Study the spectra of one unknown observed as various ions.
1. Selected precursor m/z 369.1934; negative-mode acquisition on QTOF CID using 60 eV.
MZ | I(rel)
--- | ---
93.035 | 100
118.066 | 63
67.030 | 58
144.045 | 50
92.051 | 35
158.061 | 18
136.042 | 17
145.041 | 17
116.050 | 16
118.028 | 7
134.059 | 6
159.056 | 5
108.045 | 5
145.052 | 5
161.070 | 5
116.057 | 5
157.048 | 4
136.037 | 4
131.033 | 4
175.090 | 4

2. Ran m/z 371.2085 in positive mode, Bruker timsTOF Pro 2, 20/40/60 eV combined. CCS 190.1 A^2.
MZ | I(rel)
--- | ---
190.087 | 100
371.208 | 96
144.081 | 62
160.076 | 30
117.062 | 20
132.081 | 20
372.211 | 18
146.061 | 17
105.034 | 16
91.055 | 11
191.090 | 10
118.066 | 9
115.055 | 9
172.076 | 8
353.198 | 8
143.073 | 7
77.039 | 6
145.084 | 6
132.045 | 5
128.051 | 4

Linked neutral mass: 370.2007 from 369.1934 as [M-H]-, 370.2012 from 371.2085 as [M+H]+
{"formula": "C20H26N4O3", "fragments": "from the [M+H]+ precursor, 190.087 C11H12NO2+, 160.076 C10H10NO+, 146.061 C9H8NO+, 144.081 C10H10N+, 132.081 C9H10N+", "smiles": "O=C(NC1CC(Cn2cccn2)CC1O)c1ccccc1N1CCOCC1"}
